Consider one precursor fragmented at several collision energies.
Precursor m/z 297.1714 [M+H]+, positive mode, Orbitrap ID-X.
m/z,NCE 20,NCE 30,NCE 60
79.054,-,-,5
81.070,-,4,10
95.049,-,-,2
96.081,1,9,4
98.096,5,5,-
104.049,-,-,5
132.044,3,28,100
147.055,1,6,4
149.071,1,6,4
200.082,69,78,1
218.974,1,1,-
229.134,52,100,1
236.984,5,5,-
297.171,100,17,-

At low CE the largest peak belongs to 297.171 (C17H21N4O+); by high CE, 132.044 (C8H6NO+) is largest.
Major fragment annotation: 229.134 C14H17N2O+, 200.082 C11H10N3O+, 132.044 C8H6NO+. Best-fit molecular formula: C17H20N4O. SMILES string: O=C(Nc1cccc(Cn2ccnc2)c1)N1C2CCC1CC2.
